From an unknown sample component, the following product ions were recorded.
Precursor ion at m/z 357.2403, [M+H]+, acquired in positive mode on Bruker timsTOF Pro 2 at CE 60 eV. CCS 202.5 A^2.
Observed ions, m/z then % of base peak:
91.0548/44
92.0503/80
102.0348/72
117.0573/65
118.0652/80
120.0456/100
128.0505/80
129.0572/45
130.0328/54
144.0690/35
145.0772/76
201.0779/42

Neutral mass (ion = [M+H]+): 357.2403 - 1.0073 = 356.2330 Da.
The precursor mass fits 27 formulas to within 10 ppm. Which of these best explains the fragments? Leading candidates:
C19H28N6O +1.6 ppm, 93%
C16H29FN6O2 -1.6 ppm, 58%
C17H33N4O2P -3.1 ppm, 58%
Going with C19H28N6O here - most fragments fit it, +1.6 ppm off, RDBE 9.
Product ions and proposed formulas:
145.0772 C9H9N2+, loss of C10H20N4O
129.0572 C9H7N+, loss of C10H22N5O
128.0505 C9H6N+, loss of C10H23N5O
120.0456 C7H6NO+, loss of C12H23N5
118.0652 C8H8N+, loss of C11H21N5O
117.0573 C8H7N+, loss of C11H22N5O
102.0348 C7H4N+, loss of C12H25N5O
92.0503 C6H6N+, loss of C13H23N5O
91.0548 C7H7+, loss of C12H22N6O
Proposed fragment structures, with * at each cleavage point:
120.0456 *Nc1ccc(C(*)=O)cc1
102.0348 *CNc1ccc(*)cc1
92.0503 *Nc1ccc(*)cc1
Formula C19H28N6O - structure CN1CCN(C(=O)c2ccc(NCc3cn(C(C)(C)C)nn3)cc2)CC1.
